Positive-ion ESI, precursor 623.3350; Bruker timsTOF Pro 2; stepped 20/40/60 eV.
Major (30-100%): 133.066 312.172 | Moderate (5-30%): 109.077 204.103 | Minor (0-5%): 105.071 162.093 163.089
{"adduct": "[2M+H]+", "formula": "C18H21N3O2", "fragments": "312.172 C18H22N3O2+; 204.103 C12H14NO2+; 163.089 C9H11N2O+; 133.066 C9H9O+; 109.077 C6H9N2+", "name": "3-[(3,5-dimethylphenyl)formamido]-N-[(pyridin-3-yl)methyl]propanamide", "smiles": "Cc1cc(C)cc(C(=O)NCCC(=O)NCc2cccnc2)c1"}
